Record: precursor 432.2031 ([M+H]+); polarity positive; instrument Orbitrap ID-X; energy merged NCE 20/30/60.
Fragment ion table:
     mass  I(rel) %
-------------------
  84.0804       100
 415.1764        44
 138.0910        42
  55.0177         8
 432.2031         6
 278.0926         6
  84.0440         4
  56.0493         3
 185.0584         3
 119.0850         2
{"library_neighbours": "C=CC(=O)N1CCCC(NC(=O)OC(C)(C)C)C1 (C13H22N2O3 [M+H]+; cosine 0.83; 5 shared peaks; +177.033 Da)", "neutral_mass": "431.1957", "candidate_formulas": "C24H25N5O3 (+0.2 ppm), C16H26F5N5O3 (+0.6 ppm), C15H35FN5O2PS2 (+1.0 ppm), C21H29ClF3N3O (+1.6 ppm), C11H27ClF5N9O (+2.5 ppm); 59 CHNOPSFCl formulas within 5 ppm", "formula": "C24H25N5O3", "fragments": "415.1764 C24H23N4O3+, 278.0926 C16H12N3O2+, 138.0910 C8H12NO+, 84.0804 C5H10N+, 84.0440 C4H6NO+, 56.0493 C3H6N+, 55.0177 C3H3O+", "neutral_losses": "H3N (ammonia) to 415.1764", "rdbe": "15", "smiles": "C=CC(=O)N1CCCC(n2nc(-c3ccc(Oc4ccccc4)cc3)c(C(N)=O)c2N)C1", "name": "Btk inhibitor 2"}
